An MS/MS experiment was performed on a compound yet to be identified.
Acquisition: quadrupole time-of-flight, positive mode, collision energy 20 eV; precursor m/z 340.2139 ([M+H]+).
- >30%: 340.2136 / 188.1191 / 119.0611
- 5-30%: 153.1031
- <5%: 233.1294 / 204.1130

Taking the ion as [M+H]+, the neutral mass is 340.2139 - 1.0073 = 339.2066 Da.
For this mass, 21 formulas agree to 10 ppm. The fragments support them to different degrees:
C16H26FN5O2 -1.3 ppm, 100%
C19H25N5O +2.1 ppm, 100%
C17H30N3O2P -2.8 ppm, 100%
C13H27F2N5O3 -4.6 ppm, 100%
Parsimony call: C19H25N5O (+2.1 ppm, RDBE 10) beats C16H26FN5O2, which covers the fragments equally but needs more heteroatom kinds.
Breaking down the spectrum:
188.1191 C11H14N3+, loss of C8H12N2O
153.1031 C8H13N2O+, loss of C11H13N3
119.0611 C7H7N2+, loss of C12H19N3O
Substructure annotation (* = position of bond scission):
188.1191 *C1CCN(Cc2cc(C#N)n(C)c2)C1
153.1031 *Oc1ccnc(CN(C)C)c1
119.0611 *Cc1cc(C#N)n(C)c1
Final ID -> CN(C)Cc1cc(OC2CCN(Cc3cc(C#N)n(C)c3)C2)ccn1 | C19H25N5O
